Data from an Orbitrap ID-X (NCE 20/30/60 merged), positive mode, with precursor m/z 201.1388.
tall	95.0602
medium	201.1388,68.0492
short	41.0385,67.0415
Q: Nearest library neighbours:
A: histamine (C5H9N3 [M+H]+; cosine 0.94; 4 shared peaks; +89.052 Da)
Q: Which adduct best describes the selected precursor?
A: [M+H]+
Q: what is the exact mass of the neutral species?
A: 200.1313
Q: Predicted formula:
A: C13H16N2
Q: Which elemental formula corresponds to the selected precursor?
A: C13H17N2+
Q: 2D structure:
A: Cc1cccc(C(C)c2cnc[nH]2)c1C
